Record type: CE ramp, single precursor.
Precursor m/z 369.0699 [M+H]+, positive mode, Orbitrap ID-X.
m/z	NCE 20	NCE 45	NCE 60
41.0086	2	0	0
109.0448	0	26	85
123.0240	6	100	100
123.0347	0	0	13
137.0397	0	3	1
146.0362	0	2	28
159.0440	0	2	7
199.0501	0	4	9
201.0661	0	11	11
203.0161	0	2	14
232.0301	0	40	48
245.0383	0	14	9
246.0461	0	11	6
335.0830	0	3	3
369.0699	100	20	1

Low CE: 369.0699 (C19H14FN2O3S+) most intense. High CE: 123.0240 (C7H4FO+) most intense.
Formula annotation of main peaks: 246.0461 C12H10N2O2S+; 245.0383 C12H9N2O2S+; 232.0301 C11H8N2O2S+; 201.0661 C11H9N2O2+; 123.0240 C7H4FO+; 109.0448 C7H6F+
Which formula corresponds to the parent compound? C19H13FN2O3S
Tentative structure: O=C(CSc1ccc(-c2ccc3c(c2)OCO3)nn1)c1ccc(F)cc1
